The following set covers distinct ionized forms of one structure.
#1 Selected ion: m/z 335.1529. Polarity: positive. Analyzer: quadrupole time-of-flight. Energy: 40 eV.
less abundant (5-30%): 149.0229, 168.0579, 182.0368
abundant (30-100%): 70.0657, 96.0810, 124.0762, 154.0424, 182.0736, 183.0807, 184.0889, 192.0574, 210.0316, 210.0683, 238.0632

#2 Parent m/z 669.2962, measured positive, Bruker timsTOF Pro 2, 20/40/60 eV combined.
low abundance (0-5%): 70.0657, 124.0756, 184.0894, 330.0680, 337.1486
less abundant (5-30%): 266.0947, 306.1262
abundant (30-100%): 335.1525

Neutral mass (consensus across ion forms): 334.1456 from 335.1529 as [M+H]+, 334.1445 from 669.2962 as [2M+H]+
Q: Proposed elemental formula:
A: C18H23ClN2O2
Q: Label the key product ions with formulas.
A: from the [2M+H]+ precursor, 335.1525 C18H24ClN2O2+, 306.1262 C17H21ClNO2+, 266.0947 C14H17ClNO2+, 70.0657 C4H8N+
Q: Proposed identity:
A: N-(3-chloro-2,6-diethylphenyl)-1-cyclopropyl-5-oxopyrrolidine-3-carboxamide
Q: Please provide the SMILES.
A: CCc1ccc(Cl)c(CC)c1NC(=O)C1CC(=O)N(C2CC2)C1
